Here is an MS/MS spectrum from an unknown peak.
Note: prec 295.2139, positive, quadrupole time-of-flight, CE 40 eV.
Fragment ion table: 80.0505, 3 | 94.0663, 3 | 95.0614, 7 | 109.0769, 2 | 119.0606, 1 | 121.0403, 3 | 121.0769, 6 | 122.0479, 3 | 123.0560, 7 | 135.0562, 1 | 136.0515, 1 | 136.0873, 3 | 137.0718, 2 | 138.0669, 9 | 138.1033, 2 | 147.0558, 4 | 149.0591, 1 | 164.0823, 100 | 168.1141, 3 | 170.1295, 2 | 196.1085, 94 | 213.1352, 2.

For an [M+H]+ ion, the uncharged species has mass 295.2139 - 1.0073 = 294.2066 Da.
Candidates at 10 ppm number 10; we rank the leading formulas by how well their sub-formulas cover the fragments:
C15H26N4O2 +3.6 ppm, 99%
C10H27ClN8 +6.5 ppm, 49%
C8H23FN10O +8.8 ppm, 41%
Only C15H26N4O2 explains m/z 168.1141, assigning it to C8H14N3O+; C10H27ClN8 does not.
Formula C15H26N4O2 matches the most product ion signal (+3.6 ppm, 5 rings plus double bonds).
Fragment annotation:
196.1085 C9H14N3O2+, loss of C6H13N
168.1141 C8H14N3O+, loss of C7H13NO
164.0823 C8H10N3O+, loss of C7H17NO
147.0558 C8H7N2O+, loss of C7H20N2O
138.0669 C6H8N3O+, loss of C9H19NO
123.0560 C6H7N2O+, loss of C9H20N2O
121.0769 C7H9N2+, loss of C8H18N2O2
95.0614 C5H7N2+, loss of C10H20N2O2
80.0505 C5H6N+, loss of C10H21N3O2
Record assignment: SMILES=COCCn1nc(C)c(NC(=O)NC2CCCCC2)c1C; formula=C15H26N4O2
